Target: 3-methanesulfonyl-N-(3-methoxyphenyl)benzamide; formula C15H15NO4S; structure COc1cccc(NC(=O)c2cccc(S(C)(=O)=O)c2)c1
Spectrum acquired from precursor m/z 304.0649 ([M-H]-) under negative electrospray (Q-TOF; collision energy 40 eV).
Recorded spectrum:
78.987 100 CH3O2S-
134.025 43 C7H4NO2-
92.027 18 C6H4O-
155.018 17 C7H7O2S-
63.964 15 O2S-
288.033 12 C14H10NO4S-
225.079 9 C14H11NO2-
139.993 6 C6H4O2S-
Ion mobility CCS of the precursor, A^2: 174.8
